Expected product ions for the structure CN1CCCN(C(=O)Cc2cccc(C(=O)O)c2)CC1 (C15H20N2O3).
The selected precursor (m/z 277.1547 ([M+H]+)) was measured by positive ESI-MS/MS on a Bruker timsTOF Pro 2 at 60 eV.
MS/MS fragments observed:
{"mz": [77.0391, 79.0548, 87.0918, 89.0390, 91.0546, 107.0494, 115.1234, 117.0342, 135.0445], "abundance": [320, 130, 62, 128, 92, 199, 37, 38, 1000], "annotation": ["C6H5+", "C6H7+", "C4H11N2+", "C7H5+", "C7H7+", "C7H7O+", "C6H15N2+", "C8H5O+", "C8H7O2+"]}
Ion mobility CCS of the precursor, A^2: 156.9
